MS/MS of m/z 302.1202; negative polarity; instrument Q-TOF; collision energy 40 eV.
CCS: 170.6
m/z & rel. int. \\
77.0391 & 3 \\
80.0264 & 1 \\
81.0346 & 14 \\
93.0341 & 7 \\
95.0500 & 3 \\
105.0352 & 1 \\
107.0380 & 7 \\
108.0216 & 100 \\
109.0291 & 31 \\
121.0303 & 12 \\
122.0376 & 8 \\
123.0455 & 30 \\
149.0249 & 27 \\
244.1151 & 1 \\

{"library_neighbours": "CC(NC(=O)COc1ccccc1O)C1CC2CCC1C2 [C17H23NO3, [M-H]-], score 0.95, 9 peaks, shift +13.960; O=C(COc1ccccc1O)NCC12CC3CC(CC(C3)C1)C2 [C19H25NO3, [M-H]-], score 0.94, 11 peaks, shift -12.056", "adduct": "[M-H]-", "neutral_mass": "303.1271", "formula": "C17H18FNO3", "smiles": "O=C(COc1ccccc1O)NCCCc1cccc(F)c1"}
